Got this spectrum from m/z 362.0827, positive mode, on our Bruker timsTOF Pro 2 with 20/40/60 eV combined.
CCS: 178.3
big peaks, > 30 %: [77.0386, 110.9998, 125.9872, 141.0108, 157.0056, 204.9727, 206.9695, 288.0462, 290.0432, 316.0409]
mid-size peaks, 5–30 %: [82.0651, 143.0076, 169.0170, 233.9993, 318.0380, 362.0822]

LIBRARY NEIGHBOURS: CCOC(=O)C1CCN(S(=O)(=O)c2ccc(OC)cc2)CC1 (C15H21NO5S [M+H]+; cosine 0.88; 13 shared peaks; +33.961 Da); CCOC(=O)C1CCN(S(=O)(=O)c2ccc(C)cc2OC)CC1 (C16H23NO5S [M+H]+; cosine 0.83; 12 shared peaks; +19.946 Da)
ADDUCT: [M+H]+
CANDIDATE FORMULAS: C15H20ClNO5S (+1.0 ppm), C14H15N7OS2 (-7.0 ppm), C13H19ClF3NO3S (+7.7 ppm), C8H12ClF4N9O (-9.8 ppm); 114 CHNOPSFCl formulas within 10 ppm
FORMULA: C15H20ClNO5S
SMILES: S(=O)(=O)(c1ccc(Cl)c(OC)c1)N1CCC(C(=O)OCC)CC1
NAME: ethyl 1-(4-chloro-3-methoxybenzenesulfonyl)piperidine-4-carboxylate
